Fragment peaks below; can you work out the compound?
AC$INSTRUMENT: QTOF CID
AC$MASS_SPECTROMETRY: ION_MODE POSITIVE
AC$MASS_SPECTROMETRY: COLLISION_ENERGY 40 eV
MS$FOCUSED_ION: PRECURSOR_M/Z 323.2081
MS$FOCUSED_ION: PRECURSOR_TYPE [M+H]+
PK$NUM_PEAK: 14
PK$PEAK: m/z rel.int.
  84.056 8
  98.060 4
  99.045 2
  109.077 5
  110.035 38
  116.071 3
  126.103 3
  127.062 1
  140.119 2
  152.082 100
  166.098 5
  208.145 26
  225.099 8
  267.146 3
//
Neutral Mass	322.2005
Precursor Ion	C16H27N4O3+
Fragments	225.099 C9H13N4O3+, 208.145 C11H18N3O+, 166.098 C8H12N3O+, 152.082 C7H10N3O+, 126.103 C6H12N3+, 109.077 C6H9N2+, 98.060 C5H8NO+
Formula	C16H26N4O3
Rdbe	6
Groups	carboxylic acid; urea; pyrazole
Smiles	CC(C)Cn1ncc(NC(=O)NC2CC(C(=O)O)C2)c1C(C)C
